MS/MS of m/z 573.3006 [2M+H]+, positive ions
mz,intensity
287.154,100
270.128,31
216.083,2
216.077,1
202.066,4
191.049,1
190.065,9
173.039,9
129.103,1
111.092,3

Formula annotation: C12H22N4O2S
Top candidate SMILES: CC1CC(N)CCN1S(=O)(=O)c1cn(C(C)C)cn1
Instrument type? Bruker timsTOF Pro 2
Which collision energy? 20/40/60 eV combined
Collision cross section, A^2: 237.3
